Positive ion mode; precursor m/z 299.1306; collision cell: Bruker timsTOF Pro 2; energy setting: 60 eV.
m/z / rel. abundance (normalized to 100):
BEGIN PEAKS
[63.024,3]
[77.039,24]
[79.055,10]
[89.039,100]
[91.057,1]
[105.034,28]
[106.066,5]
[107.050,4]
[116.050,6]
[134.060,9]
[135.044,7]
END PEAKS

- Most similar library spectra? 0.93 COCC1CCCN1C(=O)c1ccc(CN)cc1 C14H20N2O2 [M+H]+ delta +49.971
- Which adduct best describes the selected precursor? [M+H]+
- what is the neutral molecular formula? C16H15FN4O
- Can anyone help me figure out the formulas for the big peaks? 134.060 C8H8NO+, 107.050 C7H7O+, 106.066 C7H8N+, 105.034 C7H5O+, 89.039 C7H5+, 79.055 C6H7+, 77.039 C6H5+
- Functional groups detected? amide; primary amine; benzene ring; imidazole; aryl fluoride
- Canonical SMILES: Cn1c(NC(=O)c2ccc(CN)cc2)nc2cc(F)ccc21
- Which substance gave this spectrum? 4-(aminomethyl)-N-(5-fluoro-1-methyl-1H-1,3-benzodiazol-2-yl)benzamide
